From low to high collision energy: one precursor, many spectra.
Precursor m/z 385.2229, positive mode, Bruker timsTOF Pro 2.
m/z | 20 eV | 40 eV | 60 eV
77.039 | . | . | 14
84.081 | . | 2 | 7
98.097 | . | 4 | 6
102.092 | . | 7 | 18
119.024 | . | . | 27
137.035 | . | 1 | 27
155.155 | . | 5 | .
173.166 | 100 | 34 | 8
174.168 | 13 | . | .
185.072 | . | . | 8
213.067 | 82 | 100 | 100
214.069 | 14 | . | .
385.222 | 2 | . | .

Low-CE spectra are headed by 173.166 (C9H21N2O+); high-CE spectra are headed by 213.067 (C12H9N2O2+).
Determine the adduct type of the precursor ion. [M+H]+
Label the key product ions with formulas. 213.067 C12H9N2O2+, 173.166 C9H21N2O+, 137.035 C6H5N2O2+, 119.024 C6H3N2O+, 102.092 C5H12NO+, 77.039 C6H5+
Q: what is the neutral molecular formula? C21H28N4O3
Top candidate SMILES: CCC1CN(C(=O)Nc2ccnc(Oc3ccccc3)c2)CCN1CC(C)O
